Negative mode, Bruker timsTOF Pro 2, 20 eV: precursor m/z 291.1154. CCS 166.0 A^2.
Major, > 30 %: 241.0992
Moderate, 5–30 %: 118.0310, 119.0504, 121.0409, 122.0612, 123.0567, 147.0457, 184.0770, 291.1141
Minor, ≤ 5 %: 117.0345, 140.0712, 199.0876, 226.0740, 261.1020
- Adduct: [M-H]-
- Identify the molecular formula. C15H17FN2O3
- Fragment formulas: 184.0770 C12H10NO-, 123.0567 C6H7N2O-, 119.0504 C8H7O-
- Output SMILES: CN1C(=O)CCC1C(=O)NC1(c2ccccc2F)COC1
- Name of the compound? (2R)-N-[3-(2-fluorophenyl)oxetan-3-yl]-1-methyl-5-oxopyrrolidine-2-carboxamide
